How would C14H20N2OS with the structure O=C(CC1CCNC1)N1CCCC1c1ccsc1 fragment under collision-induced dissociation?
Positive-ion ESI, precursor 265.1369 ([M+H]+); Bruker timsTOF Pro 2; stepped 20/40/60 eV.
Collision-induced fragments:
68.0511  4% <C4H6N+>
97.0118  8% <C5H5S+>
103.0553  4%
112.0767  30% <C6H10NO+>
137.0429  21% <C8H9S+>
154.0695  29% <C8H12NS+>
265.1382  100% <C14H21N2OS+>
CCS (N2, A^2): 162.2
